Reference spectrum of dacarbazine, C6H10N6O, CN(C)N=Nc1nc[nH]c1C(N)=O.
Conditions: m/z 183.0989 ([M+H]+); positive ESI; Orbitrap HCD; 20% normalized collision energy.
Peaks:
mz,intensity,formula
42.0339,3,C2H4N+
44.0495,3,C2H6N+
46.0651,25,C2H8N+
55.0291,4,C2H3N2+
56.0495,3,
67.0290,3,C3H3N2+
69.0446,13,C3H5N2+
81.0447,10,
83.0603,7,
95.0240,5,C4H3N2O+
95.0603,7,
113.0345,15,
123.0427,100,
138.0411,24,C4H4N5O+
166.0723,91,C6H8N5O+
